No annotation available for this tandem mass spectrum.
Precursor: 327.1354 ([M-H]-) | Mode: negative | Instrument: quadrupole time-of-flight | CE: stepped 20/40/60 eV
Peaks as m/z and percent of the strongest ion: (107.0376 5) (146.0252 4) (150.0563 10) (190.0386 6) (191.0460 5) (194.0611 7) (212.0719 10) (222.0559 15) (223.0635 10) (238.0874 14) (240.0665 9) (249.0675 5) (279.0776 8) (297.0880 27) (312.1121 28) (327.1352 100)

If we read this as [M-H]-, the neutral should be 327.1354 + 1.0073 = 328.1427 Da.
10 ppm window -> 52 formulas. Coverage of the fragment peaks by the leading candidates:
C18H20N2O4 +1.1 ppm, 92%
C10H24N4O6S +3.1 ppm, 85%
C12H21N6O3P +4.3 ppm, 83%
Fragment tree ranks C18H20N2O4 first (+1.1 ppm, RDBE 10).
MS2 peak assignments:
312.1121 C17H16N2O4-, loss of a methyl radical (CH3)
297.0880 C16H13N2O4-, loss of C2H6
238.0874 C15H12NO2-, loss of C3H7NO2
223.0635 C14H9NO2-, loss of C4H10NO2
222.0559 C14H8NO2-, loss of C4H11NO2
Q: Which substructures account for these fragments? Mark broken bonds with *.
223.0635 *c1cc(OC)ccc1NC(=O)c1ccccc1*
222.0559 *c1cc(OC)ccc1NC(=O)c1ccccc1*
ID: CNC(=O)c1cc(OC)ccc1NC(=O)c1ccccc1COC  FORMULA: C18H20N2O4
